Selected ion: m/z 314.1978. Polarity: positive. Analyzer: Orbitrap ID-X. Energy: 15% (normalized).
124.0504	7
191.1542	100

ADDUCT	[M+H]+
NEUTRAL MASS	313.1903
FORMULA	C17H23N5O
FRAGMENTS	191.1542 C12H19N2+; 124.0504 C5H6N3O+
SMILES	C1CN(C(=O)Nc2cnn(C)c2)CCN1c1cccc(C)c1C
